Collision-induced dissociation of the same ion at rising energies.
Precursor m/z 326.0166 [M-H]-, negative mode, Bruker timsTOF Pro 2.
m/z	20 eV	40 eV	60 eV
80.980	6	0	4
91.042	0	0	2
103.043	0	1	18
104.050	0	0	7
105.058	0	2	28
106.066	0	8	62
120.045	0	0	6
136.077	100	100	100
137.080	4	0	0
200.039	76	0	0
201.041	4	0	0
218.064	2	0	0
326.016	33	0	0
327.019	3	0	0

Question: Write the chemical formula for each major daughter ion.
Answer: 200.039 C8H10NO3S-; 136.077 C8H10NO-; 106.066 C7H8N-; 105.058 C7H7N-; 103.043 C7H5N-
Question: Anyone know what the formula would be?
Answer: C13H13NO5S2
Question: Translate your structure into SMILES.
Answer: COCc1cccc(NS(=O)(=O)c2cc(C(=O)O)cs2)c1
